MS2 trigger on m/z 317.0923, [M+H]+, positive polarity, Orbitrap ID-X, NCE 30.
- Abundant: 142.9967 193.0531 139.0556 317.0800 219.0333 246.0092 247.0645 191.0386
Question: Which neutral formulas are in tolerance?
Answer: C14H13ClN6O (+3.4 ppm), C8H15ClF2N6O3 (-3.8 ppm), C16H19ClF2S (-4.4 ppm); 35 CHNOPSFCl formulas within 5 ppm
Question: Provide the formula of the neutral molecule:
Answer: C14H13ClN6O
Question: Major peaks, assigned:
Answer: 247.0645 C13H12ClN2O+, 219.0333 C11H8ClN2O+, 191.0386 C10H8ClN2+
Question: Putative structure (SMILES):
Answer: O=C(CCn1cnnn1)Nc1cc(-n2cccc2)ccc1Cl
